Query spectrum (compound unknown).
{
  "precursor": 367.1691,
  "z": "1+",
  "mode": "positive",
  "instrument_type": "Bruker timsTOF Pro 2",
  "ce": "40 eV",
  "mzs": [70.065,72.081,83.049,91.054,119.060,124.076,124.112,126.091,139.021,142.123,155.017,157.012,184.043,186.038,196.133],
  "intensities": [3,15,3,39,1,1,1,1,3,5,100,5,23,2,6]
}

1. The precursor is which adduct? [M+H]+
2. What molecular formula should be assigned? C18H26N2O4S
3. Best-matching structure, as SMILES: Cc1ccc(S(=O)(=O)NCCC(=O)N(CC2CCOC2)C2CC2)cc1
4. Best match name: N-cyclopropyl-3-(4-methylbenzenesulfonamido)-N-[(oxolan-3-yl)methyl]propanamide
